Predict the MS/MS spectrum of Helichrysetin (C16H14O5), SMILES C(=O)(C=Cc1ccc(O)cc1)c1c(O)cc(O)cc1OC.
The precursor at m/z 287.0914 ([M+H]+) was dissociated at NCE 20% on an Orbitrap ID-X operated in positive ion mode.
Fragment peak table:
dominant, over 30%: 167.0341 [C8H7O4+]	287.0918 [C16H15O5+] | intermediate, 5 to 30%: 147.0442 [C9H7O2+]
